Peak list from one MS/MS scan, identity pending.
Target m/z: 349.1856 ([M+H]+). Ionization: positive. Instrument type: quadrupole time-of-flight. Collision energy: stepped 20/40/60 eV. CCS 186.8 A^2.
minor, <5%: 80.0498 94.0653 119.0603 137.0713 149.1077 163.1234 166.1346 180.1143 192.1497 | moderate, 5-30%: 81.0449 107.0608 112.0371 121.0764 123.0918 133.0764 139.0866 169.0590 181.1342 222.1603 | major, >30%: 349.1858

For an [M+H]+ ion, the uncharged species has mass 349.1856 - 1.0073 = 348.1783 Da.
Elemental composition C15H23F3N4O2 (+2.9 ppm, RDBE 5), picked from 43 formulas within 10 ppm.
Observed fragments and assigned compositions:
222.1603 C12H20N3O+, loss of C3H4F3NO
169.0590 C5H8F3N2O+, loss of C10H16N2O
139.0866 C7H11N2O+, loss of C8H13F3N2O
133.0764 C8H9N2+, loss of C7H15F3N2O2
123.0918 C7H11N2+, loss of C8H13F3N2O2
121.0764 C7H9N2+, loss of C8H15F3N2O2
112.0371 C3H5F3N+, loss of C12H19N3O2
107.0608 C6H7N2+, loss of C9H17F3N2O2
81.0449 C4H5N2+, loss of C11H19F3N2O2
Annotated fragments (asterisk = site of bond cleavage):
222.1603 *CN1CC(CO)C(c2cnn(C(C)C)c2)C1
133.0764 *CC(*)c1cnn(C(C)C)c1
123.0918 *C(*)c1cnn(C(C)C)c1
121.0764 *C(*)c1cnn(C(C)C)c1
Best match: CC(C)n1cc(C2CN(CC(=O)NCC(F)(F)F)CC2CO)cn1 [C15H23F3N4O2]
